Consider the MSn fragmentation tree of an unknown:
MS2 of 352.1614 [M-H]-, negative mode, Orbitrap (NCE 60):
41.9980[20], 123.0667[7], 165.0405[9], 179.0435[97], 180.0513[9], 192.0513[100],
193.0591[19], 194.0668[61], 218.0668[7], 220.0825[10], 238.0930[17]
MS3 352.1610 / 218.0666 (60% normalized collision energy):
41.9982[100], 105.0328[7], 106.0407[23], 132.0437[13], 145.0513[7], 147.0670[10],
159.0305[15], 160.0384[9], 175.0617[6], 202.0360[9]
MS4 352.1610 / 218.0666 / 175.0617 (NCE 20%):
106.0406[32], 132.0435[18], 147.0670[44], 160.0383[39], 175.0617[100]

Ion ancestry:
C15H22N5O5-, minus C6H14O3 gives C9H8N5O2-, minus CHNO gives C8H7N4O-
1. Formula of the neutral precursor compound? C15H23N5O5
2. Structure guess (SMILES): C=CCOCC(O)Cn1c(NCC(C)O)nc2c1c(=O)[nH]c(=O)n2C
